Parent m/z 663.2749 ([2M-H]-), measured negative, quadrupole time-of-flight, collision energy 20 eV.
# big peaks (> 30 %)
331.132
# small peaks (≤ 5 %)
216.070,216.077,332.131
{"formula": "C14H24N2O5S", "smiles": "CC1CCC(NS(=O)(=O)CC(=O)N2CCCC2C(=O)O)CC1"}
